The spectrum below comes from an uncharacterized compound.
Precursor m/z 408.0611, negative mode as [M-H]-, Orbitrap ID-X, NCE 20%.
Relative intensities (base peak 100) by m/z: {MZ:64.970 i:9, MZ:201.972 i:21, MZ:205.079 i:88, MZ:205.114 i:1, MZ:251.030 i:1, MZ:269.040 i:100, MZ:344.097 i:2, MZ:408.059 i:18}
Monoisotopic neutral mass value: 409.0685
Ion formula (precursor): C18H19ClN3O2S2-
Which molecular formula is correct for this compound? C18H20ClN3O2S2
DBE: 10
So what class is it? Benzene and substituted derivatives / Halobenzenes
Putative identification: N-[(4-CHLOROPHENYL)METHYL]-4-(3,4-DIMETHYL-1H-PYRAZOL-5-YL)-2,5-DIMETHYLTHIOPHENE-3-SULFONAMIDE
Which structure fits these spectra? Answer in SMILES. Cc1[nH]nc(-c2c(C)sc(C)c2S(=O)(=O)NCc2ccc(Cl)cc2)c1C
